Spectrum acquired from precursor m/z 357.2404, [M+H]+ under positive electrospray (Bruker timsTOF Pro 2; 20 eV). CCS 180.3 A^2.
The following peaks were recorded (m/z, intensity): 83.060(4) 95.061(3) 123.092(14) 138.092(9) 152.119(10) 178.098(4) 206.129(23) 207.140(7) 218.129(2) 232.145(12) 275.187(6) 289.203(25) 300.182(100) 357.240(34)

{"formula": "C19H28N6O", "smiles": "n1ccn(C)c1C1C(NC(C)CCn2cccn2)CCC(=O)N1C1CC1"}
